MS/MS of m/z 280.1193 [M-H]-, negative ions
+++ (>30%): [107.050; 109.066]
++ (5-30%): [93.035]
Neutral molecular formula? C14H19NO5. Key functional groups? carboxylic acid, amide, morpholine, furan. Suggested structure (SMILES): CCc1cc(C)c(C(=O)N2CCOC(CC(=O)O)C2)o1. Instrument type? Bruker timsTOF Pro 2. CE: 60 eV. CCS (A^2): 168.2.
